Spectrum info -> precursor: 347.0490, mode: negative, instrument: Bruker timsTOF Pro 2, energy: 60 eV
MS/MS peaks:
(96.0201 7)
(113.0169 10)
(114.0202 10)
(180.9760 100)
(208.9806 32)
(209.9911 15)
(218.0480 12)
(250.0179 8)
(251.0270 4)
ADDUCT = [M-H]-
FORMULA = C14H13ClN6OS
SMILES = C=CCn1c(SCc2nc(=O)[nH][nH]2)nnc1-c1cccc(Cl)c1
